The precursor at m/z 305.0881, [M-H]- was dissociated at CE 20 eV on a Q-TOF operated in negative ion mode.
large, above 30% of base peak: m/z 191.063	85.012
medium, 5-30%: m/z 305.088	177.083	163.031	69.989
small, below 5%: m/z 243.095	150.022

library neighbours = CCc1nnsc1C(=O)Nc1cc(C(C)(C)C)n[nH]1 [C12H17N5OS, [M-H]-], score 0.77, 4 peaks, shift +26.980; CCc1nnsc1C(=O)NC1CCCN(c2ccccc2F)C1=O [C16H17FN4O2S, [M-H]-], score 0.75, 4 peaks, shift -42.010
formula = C14H15FN4OS
precursor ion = C14H14FN4OS-
groups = amide; aniline nitrogen; benzene ring; aryl fluoride
smiles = CCc1nnsc1C(=O)Nc1ccc(F)cc1NC1CC1
